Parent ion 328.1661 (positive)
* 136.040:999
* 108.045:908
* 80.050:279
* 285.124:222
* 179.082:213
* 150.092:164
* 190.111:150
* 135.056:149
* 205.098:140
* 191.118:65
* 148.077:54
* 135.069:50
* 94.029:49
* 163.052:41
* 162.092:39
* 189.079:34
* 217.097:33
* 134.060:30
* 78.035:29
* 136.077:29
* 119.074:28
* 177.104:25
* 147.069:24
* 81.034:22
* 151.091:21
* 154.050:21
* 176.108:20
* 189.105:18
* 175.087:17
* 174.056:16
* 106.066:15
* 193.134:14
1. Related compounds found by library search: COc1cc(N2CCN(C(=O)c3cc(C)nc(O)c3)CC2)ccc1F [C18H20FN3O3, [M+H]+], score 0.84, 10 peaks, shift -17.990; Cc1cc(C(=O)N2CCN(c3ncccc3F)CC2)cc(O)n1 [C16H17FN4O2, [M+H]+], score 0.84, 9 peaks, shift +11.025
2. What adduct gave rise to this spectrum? [M+H]+
3. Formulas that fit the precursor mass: C18H21N3O3 (+1.6 ppm), C10H25N5O5S (+3.6 ppm), C16H18FN7 (-6.0 ppm); 36 CHNOPSFCl formulas within 10 ppm
4. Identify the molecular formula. C18H21N3O3
5. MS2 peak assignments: 285.124 C16H17N2O3+; 179.082 C9H11N2O2+; 136.040 C7H6NO2+; 108.045 C6H6NO+; 80.050 C5H6N+
6. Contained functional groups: amide, methoxy, aniline nitrogen, benzene ring, piperazine
7. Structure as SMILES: COc1cccc(N2CCN(C(=O)c3ncoc3C3CC3)CC2)c1
8. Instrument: Bruker timsTOF Pro 2
9. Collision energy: 40 eV
10. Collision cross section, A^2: 184.4
